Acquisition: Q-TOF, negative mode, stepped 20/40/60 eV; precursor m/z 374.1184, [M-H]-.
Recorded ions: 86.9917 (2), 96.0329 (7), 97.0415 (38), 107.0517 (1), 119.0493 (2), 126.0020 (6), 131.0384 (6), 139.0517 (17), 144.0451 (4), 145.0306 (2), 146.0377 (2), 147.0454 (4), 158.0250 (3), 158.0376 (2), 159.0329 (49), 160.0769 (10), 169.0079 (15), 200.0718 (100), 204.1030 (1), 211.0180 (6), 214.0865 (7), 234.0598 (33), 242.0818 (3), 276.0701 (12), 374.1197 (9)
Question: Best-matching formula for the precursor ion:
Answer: C18H20N3O4S-
Question: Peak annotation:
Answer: 234.0598 C12H12NO2S-, 169.0079 C6H5N2O2S-, 159.0329 C9H5NO2-, 139.0517 C6H7N2O2-, 97.0415 C4H5N2O-
Question: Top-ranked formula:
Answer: C18H21N3O4S
Question: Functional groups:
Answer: amide, phenol, thioether, benzene ring
Question: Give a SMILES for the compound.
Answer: Cc1cc(NC(=O)CSCC(=O)N(Cc2cccc(O)c2)C2CC2)no1
